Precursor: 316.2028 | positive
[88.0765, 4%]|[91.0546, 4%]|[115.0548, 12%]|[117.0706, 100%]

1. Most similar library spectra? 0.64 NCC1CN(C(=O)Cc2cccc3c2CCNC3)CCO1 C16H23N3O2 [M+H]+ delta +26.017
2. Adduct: [M+H]+
3. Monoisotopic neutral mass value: 315.1947
4. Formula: C18H25N3O2
5. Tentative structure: CCCc1nc(CN(CCCO)C2CCc3ccccc32)no1
6. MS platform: Bruker timsTOF Pro 2
7. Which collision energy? 40 eV
8. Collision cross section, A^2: 175.9
